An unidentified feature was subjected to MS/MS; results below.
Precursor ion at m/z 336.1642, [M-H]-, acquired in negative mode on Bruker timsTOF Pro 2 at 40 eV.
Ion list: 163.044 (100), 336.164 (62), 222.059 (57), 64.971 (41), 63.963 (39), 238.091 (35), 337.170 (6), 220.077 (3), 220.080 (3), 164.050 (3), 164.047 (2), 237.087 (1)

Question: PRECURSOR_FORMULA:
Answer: C18H26NO3S-
Question: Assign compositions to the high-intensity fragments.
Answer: 238.091 C12H16NO2S-; 222.059 C11H12NO2S-; 163.044 C6H11O3S-; 64.971 HO2S-; 63.963 O2S-
Question: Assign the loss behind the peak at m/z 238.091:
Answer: C6H10O
Question: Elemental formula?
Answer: C18H27NO3S
Question: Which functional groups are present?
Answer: sulfonamide, benzene ring
Question: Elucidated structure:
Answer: CC(NS(=O)(=O)CC1CCOCC1)c1ccc2c(c1)CCCC2
